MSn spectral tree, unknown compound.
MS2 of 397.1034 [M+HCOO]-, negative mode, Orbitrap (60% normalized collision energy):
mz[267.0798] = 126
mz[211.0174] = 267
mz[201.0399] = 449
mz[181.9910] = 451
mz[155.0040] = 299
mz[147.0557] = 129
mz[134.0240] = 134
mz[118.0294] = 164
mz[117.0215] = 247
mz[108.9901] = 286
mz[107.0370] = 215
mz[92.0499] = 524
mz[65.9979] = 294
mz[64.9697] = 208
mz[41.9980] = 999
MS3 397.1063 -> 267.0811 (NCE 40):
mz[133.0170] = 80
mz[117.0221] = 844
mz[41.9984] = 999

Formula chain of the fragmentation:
C15H20F3N2O5S- -(C3H5F3O2)-> C12H15N2O3S-
Formula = C14H19F3N2O3S
Smiles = FC(F)(F)CC(=O)Nc1ccc(S(=O)(=O)N(C)CCCC)cc1
